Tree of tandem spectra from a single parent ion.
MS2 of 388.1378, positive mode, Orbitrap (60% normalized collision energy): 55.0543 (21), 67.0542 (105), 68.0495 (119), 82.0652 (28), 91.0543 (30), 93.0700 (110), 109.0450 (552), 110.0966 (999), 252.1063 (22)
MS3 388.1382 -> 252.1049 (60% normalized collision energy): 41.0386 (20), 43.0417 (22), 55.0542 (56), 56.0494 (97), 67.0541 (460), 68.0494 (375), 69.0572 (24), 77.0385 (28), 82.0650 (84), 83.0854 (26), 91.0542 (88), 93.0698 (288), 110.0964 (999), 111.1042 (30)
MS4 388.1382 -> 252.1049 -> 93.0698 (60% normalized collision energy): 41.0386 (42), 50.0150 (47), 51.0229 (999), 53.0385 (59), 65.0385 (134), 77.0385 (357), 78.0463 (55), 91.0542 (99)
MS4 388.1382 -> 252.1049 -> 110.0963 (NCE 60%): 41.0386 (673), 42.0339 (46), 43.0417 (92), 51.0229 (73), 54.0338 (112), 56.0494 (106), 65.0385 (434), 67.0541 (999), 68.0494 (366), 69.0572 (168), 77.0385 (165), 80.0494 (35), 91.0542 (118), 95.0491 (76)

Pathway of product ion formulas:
C21H23FNO3S+ -(C8H5FO)-> C13H18NO2S+ -(C6H9NO2S)-> C7H9+
C21H23FNO3S+ -(C8H5FO)-> C13H18NO2S+ -(C6H6O2S)-> C7H12N+
Q: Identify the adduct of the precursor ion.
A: [M+H]+
Q: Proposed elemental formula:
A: C21H22FNO3S
Q: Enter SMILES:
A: O=C(Cc1ccc(F)cc1)N1C2CCC1CC(S(=O)(=O)c1ccccc1)C2
